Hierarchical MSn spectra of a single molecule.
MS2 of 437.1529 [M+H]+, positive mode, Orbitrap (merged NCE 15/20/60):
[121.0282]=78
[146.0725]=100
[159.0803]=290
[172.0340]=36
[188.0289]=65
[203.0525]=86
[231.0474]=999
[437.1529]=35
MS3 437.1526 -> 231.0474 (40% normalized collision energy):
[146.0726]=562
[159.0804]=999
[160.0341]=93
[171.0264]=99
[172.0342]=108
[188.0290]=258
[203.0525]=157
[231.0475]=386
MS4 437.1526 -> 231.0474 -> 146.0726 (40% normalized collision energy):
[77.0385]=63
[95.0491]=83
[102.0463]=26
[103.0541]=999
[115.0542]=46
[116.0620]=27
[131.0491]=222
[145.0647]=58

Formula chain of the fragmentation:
C24H25N2O4S+ -(C11H14N2O2)-> C13H11O2S+ -(C3HOS)-> C10H10O+
Formula: C24H24N2O4S
Smiles: c1(C(=O)N2CCN(C(=O)c3cc(-c4ccc(OC)cc4)c(C)s3)CC2)cccc(O)c1
